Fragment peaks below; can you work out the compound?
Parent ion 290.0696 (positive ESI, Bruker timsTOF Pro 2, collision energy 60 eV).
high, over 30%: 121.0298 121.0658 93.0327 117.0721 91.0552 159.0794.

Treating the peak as [M+H]+ leaves a neutral of 290.0696 - 1.0073 = 289.0623 Da.
formula_candidates=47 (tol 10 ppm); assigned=C11H15NO6S; error=+1.1 ppm; rdbe=5
The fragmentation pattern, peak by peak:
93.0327 C6H5O+, loss of C5H11NO5S
91.0552 C7H7+, loss of C4H9NO6S
Identified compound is 3-methoxy-2-(2-methoxybenzenesulfonamido)propanoic acid; C11H15NO6S; COCC(NS(=O)(=O)c1ccccc1OC)C(=O)O
